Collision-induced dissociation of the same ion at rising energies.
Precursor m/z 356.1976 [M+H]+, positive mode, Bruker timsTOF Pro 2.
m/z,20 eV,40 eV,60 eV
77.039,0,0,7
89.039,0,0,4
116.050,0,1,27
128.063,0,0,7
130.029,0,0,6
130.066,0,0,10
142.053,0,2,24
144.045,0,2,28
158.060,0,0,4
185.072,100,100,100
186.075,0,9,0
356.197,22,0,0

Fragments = 185.072 C11H9N2O+; 142.053 C9H6N2+
Formula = C20H25N3O3
Smiles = c1cccc(-c2nn(C)cc2C(=O)N2CCOCC3(CCOCC3)C2)c1
Name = 11-(1-methyl-3-phenyl-1H-pyrazole-4-carbonyl)-3,8-dioxa-11-azaspiro[5.6]dodecane
